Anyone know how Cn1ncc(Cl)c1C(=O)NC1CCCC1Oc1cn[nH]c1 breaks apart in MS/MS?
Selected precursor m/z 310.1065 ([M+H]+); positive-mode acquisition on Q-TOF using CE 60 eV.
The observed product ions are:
mz = [143.0013, 87.9956, 80.0378, 73.9804, 85.0406, 79.0294, 115.0066, 117.0229]
y = [100, 14, 13, 11, 6, 3, 3, 2]
annotation = ["C5H4ClN2O+", "", "C4H4N2+", "", "C3H5N2O+", "C4H3N2+", "C4H4ClN2+", "C4H6ClN2+"]
